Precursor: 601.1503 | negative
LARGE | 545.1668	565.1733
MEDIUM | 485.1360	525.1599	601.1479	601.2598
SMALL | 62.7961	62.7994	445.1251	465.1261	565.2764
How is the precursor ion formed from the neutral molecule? [M+Cl]-
Neutral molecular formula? C27H25F3N8OS
Note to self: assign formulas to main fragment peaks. 565.1733 C27H24F3N8OS-, 545.1668 C27H23F2N8OS-, 525.1599 C27H22FN8OS-
Enter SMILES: N#Cc1cc2cc(CN3CCC(Nc4ncnc5sc(CC(F)(F)F)cc45)CC3)c(O)cc2n1Cc1cn[nH]c1
Which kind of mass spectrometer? Orbitrap ID-X
Energy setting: NCE 15%
